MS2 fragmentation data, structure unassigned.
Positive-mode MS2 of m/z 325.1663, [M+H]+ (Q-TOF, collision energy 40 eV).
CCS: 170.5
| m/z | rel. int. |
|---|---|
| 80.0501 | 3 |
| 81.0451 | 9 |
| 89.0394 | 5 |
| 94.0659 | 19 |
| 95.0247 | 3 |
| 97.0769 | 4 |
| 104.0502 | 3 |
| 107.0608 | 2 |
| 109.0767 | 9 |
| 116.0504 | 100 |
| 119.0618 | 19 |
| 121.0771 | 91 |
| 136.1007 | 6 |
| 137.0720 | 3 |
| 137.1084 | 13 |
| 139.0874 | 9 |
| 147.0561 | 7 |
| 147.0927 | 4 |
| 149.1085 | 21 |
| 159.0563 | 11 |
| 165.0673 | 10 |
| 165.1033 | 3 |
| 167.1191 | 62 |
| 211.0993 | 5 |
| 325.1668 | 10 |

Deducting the [M+H]+ adduct from the precursor gives 325.1663 - 1.0073 = 324.1590 Da.
Candidates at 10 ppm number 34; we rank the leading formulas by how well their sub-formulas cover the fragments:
C18H20N4O2 +1.2 ppm, 95%
C15H21FN4O3 -2.3 ppm, 94%
C16H25N2O3P -3.9 ppm, 94%
C15H24N4O2S -9.2 ppm, 94%
Result: C18H20N4O2 explains the most MS/MS signal at +1.2 ppm, RDBE 11.
The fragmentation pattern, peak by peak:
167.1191 C9H15N2O+, loss of C9H6N2O
165.0673 C8H9N2O2+, loss of C10H12N2
159.0563 C9H7N2O+, loss of C9H14N2O
149.1085 C9H13N2+, loss of C9H8N2O2
137.1084 C8H13N2+, loss of C10H8N2O2
121.0771 C7H9N2+, loss of C11H12N2O2
119.0618 C7H7N2+, loss of C11H14N2O2
116.0504 C8H6N+, loss of C10H15N3O2
94.0659 C6H8N+, loss of C12H13N3O2
These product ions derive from CCn1nccc1C1OCCC1C(=O)NCc1cccc(C#N)c1, molecular formula C18H20N4O2.
